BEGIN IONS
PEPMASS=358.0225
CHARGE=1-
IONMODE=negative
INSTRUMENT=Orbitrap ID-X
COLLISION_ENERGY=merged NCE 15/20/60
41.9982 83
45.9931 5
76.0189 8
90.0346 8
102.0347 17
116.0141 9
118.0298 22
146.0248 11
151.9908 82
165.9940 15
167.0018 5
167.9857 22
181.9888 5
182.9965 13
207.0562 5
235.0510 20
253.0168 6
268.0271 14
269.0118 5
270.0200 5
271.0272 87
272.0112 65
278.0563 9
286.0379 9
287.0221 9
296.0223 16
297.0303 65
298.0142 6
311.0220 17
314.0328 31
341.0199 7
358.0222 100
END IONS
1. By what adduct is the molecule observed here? [M-H]-
2. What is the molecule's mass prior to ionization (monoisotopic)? 359.0309
3. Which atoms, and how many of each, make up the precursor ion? C16H9ClN3O5-
4. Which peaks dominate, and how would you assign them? 314.0328 C15H9ClN3O3-; 311.0220 C16H8ClN2O3-; 297.0303 C15H8ClN3O2-; 272.0112 C14H7ClNO3-; 271.0272 C14H8ClN2O2-; 235.0510 C14H7N2O2-; 118.0298 C7H4NO-; 41.9982 CNO-
5. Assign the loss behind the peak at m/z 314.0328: CO2
6. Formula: C16H10ClN3O5
7. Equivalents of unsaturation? 13
8. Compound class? Carboxylic acids and derivatives / Amino acids, peptides, and analogues
9. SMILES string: c1(NC2=C(c3ccccc3[N+](=O)[O-])C(=O)NC2=O)ccc(O)c(Cl)c1
